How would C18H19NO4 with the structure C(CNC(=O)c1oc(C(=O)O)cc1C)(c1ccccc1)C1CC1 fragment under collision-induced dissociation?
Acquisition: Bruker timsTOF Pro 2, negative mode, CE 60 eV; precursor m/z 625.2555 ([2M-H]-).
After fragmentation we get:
MZ:124.040 I:1.00 assignment:C6H6NO2- / MZ:80.050 I:0.11 assignment:C5H6N- / MZ:268.134 I:0.07 assignment:C17H18NO2-
Ion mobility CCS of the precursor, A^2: 254.8
